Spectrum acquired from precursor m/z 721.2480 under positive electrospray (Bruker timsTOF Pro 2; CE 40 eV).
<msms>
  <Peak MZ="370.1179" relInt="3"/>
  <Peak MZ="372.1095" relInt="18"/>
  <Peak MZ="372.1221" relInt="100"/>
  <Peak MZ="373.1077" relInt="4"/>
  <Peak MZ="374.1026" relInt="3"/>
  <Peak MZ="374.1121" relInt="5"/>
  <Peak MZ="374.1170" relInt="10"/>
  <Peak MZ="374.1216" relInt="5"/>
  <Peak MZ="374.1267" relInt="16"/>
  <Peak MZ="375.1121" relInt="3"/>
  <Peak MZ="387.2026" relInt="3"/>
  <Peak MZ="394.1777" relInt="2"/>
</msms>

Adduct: [2M+Na]+
Formula: C16H20ClN5O2
